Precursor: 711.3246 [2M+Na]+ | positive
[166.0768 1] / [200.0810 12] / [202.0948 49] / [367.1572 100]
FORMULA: C18H24N4OS
PRECURSOR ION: C36H48N8NaO2S2+
FRAGMENTS: 367.1572 C18H24N4NaOS+; 202.0948 C9H13N3NaO+
SMILES: CCc1nc2c(s1)C(N(C)C(=O)c1cc(N(C)C)ccn1)CCC2
INSTRUMENT: Bruker timsTOF Pro 2
COLLISION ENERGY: 60 eV
CCS: 278.9
